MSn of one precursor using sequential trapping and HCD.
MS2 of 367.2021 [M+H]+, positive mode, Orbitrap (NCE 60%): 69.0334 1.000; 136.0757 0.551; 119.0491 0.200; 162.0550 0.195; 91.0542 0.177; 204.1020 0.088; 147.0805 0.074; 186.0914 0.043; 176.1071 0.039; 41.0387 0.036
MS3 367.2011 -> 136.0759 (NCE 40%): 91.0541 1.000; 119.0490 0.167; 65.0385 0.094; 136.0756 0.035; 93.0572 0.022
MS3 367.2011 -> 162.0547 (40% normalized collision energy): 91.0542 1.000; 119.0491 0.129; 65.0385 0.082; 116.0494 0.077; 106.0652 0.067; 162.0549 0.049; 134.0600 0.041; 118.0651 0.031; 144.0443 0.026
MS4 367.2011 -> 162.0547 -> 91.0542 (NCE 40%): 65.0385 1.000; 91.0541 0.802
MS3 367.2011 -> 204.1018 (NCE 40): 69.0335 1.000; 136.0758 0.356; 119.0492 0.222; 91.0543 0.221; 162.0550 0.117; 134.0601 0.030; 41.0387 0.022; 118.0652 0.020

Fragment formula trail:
C22H27N2O3+ -(C14H17NO2)-> C8H10NO+
C22H27N2O3+ -(C13H19NO)-> C9H8NO2+ -(C2HNO2)-> C7H7+
C22H27N2O3+ -(C10H13NO)-> C12H14NO2+
1. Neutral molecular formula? C22H26N2O3
2. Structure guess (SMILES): CCC1Oc2cc(C(C)NCCc3ccc4c(c3)CCO4)ccc2NC1=O
